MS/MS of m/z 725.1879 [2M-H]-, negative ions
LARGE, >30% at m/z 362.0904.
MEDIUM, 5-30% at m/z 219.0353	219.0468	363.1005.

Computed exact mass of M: 363.0986. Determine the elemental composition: C17H18ClN3O4. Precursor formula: C34H35Cl2N6O8-. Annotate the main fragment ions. 362.0904 C17H17ClN3O4-. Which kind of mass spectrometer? Bruker timsTOF Pro 2. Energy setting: 40 eV. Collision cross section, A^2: 257.5.
